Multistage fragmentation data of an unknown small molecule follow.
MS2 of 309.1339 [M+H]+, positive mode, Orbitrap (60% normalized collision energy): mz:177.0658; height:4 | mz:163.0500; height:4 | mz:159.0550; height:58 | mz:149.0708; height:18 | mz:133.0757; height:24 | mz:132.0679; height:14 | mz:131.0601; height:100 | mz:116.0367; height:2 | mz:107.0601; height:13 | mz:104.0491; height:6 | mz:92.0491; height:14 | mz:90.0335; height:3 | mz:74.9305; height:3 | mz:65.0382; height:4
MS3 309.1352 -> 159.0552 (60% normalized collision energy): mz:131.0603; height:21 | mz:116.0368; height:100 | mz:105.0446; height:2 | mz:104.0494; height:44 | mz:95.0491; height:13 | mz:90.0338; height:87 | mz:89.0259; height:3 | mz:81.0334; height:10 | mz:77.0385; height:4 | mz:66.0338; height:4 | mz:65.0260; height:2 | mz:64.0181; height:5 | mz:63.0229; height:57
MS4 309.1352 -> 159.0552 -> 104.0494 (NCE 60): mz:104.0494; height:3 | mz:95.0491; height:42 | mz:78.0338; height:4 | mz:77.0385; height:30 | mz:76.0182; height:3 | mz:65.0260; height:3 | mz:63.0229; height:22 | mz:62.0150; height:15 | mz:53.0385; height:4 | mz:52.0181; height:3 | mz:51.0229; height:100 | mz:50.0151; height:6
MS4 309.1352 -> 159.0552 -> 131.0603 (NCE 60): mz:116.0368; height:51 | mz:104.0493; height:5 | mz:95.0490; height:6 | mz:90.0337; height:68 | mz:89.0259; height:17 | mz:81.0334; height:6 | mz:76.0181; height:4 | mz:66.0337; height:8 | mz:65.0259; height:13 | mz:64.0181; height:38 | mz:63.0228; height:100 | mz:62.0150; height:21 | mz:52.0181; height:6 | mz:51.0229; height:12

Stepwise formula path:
C17H17N4O2+ -(C8H10N2O)-> C9H7N2O+ -(C2HNO)-> C7H6N+
C17H17N4O2+ -(C8H10N2O)-> C9H7N2O+ -(CO)-> C8H7N2+
formula: C17H16N4O2
smiles: CC(=O)Nc1ccc(NC(=O)c2cccc3ncn(C)c23)cc1
